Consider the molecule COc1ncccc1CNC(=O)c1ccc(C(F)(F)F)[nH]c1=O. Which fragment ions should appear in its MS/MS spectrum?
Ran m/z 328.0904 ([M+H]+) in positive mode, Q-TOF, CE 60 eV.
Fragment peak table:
65.0394 7
78.0345 8
80.0502 4
92.0502 100
94.0656 18 C6H8N+
110.0605 3 C6H8NO+
114.0156 7
122.0606 6 C7H8NO+
123.0569 3
142.0105 4
162.0166 4 C6H3F3NO+
190.0119 7 C7H3F3NO2+
